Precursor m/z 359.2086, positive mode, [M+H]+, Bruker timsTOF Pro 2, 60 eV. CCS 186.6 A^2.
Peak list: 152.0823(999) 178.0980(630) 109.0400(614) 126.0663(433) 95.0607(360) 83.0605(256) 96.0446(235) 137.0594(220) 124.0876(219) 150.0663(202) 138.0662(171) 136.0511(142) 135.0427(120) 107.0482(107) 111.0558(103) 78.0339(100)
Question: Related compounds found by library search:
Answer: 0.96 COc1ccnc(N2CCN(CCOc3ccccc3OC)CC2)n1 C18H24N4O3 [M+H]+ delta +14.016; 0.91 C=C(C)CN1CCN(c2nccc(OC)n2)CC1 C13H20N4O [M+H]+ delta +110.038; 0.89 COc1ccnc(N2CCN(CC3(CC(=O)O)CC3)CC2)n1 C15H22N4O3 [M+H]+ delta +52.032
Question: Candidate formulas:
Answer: C12H32ClN6O2P (+0.1 ppm), C19H26N4O3 (+2.3 ppm), C14H27ClN8O (+4.7 ppm); 44 CHNOPSFCl formulas within 10 ppm
Question: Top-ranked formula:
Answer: C19H26N4O3
Question: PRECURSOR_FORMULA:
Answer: C19H27N4O3+
Question: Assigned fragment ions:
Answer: 178.0980 C9H12N3O+; 152.0823 C7H10N3O+; 109.0400 C5H5N2O+
Question: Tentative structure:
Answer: CCOc1ccccc1OCCN1CCN(c2nccc(OC)n2)CC1
